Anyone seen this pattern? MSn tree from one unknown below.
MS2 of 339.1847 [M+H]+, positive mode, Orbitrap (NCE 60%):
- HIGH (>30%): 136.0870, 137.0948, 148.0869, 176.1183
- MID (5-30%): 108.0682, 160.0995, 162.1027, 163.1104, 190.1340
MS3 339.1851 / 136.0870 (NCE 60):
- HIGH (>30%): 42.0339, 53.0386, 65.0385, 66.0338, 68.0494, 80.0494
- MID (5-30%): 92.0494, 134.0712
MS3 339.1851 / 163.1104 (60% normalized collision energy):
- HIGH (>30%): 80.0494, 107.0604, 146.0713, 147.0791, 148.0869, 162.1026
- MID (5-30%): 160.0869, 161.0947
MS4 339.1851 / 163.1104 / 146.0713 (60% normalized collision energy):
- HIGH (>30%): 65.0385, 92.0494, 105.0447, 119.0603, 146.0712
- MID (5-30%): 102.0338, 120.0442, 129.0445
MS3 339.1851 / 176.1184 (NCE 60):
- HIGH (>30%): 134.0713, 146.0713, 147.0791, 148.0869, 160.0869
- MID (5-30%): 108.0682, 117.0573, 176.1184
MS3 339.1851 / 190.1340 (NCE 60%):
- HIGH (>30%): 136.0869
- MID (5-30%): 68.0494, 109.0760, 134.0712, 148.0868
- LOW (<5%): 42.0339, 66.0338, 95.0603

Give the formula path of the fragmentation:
C16H27N4O2S+, minus C9H17NO2S gives C7H10N3+
C16H27N4O2S+, minus C7H14NO2S gives C9H13N3+, minus CH5 gives C8H8N3+
C16H27N4O2S+, minus C6H13NO2S gives C10H14N3+
C16H27N4O2S+, minus C5H11NO2S gives C11H16N3+
{"formula": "C16H26N4O2S", "smiles": "N1(S(=O)(=O)C2CCN(c3ncnc(C)c3C)CC2)CCCCC1"}
